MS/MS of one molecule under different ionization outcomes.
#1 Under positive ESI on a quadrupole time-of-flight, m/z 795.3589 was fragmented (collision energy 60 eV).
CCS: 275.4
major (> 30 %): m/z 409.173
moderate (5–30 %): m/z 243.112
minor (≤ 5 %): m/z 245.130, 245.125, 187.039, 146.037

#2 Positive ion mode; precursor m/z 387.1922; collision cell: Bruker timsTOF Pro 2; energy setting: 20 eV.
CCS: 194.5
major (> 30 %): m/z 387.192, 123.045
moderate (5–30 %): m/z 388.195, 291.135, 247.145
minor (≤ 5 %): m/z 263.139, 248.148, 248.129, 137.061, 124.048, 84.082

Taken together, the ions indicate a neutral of 386.1848 from 795.3589 as [2M+Na]+; 386.1849 from 387.1922 as [M+H]+.
Formula: C21H26N2O5
Fragments: from the [M+H]+ precursor, 291.135 C15H19N2O4+, 248.129 C14H18NO3+, 247.145 C14H19N2O2+, 123.045 C7H7O2+
Name: N-{1-[2-(2-methoxyphenoxy)acetyl]piperidin-4-yl}-2,5-dimethylfuran-3-carboxamide
Smiles: C1CN(C(=O)COc2ccccc2OC)CCC1NC(=O)c1cc(C)oc1C
